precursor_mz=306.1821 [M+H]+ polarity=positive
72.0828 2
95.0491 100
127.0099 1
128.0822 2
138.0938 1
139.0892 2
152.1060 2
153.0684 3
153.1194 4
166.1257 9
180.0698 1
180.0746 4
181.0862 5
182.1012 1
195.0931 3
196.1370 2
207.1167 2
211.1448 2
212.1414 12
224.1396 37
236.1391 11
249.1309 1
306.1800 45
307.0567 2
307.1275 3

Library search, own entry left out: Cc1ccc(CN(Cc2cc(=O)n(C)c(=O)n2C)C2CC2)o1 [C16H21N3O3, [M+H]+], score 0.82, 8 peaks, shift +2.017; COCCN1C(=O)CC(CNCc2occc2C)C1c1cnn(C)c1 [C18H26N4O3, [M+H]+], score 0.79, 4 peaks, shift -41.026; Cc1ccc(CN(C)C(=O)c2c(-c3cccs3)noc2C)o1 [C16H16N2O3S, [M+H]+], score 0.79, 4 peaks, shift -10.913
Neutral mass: 305.1739
Candidate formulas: C16H23N3O3 (+2.9 ppm), C11H23F4N3O2 (+7.2 ppm), C16H26ClF2N (+8.6 ppm); 16 CHNOPSFCl formulas within 10 ppm
Determine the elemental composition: C16H23N3O3
Ion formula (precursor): C16H24N3O3+
Identify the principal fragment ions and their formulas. 236.1391 C12H18N3O2+; 224.1396 C11H18N3O2+; 95.0491 C6H7O+
Can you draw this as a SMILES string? Cn1c(CN(Cc2ccc(C)o2)C(C)C)cc(=O)n(C)c1=O
Which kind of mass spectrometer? Bruker timsTOF Pro 2
CE: 20 eV
Collision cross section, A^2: 166.7
